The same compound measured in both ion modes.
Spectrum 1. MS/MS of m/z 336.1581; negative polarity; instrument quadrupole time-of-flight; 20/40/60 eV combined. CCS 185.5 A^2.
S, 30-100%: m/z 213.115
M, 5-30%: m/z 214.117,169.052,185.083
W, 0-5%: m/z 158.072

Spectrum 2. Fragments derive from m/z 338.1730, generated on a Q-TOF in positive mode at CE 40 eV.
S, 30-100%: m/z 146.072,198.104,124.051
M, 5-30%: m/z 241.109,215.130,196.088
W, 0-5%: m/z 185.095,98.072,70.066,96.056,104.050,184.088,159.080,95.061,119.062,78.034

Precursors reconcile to 337.1654 from 336.1581 as [M-H]-, 337.1657 from 338.1730 as [M+H]+.
Question: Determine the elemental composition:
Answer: C17H19N7O
Question: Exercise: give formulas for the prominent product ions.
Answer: from the [M-H]- precursor, 213.115 C12H13N4-, 185.083 C10H9N4-, 169.052 C9H5N4-
Question: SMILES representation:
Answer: Cn1ccc(NC(=O)N2CCCC2c2nc(-c3ccccc3)n[nH]2)n1
